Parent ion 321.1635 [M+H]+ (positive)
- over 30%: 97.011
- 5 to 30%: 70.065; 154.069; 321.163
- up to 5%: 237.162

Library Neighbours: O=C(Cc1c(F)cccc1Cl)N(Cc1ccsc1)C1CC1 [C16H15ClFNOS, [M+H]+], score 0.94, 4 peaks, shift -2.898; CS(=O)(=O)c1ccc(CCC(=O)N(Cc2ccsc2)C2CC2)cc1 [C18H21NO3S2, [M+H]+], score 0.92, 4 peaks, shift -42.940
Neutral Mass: 320.1558
Formula: C17H24N2O2S
Fragments: 154.069 C8H12NS+, 97.011 C5H5S+, 70.065 C4H8N+
Smiles: CC1(C)C(NC(=O)N(Cc2cccs2)C2CC2)C2CCOC21
Instrument: Bruker timsTOF Pro 2
Collision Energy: stepped 20/40/60 eV
Ccs: 250.6
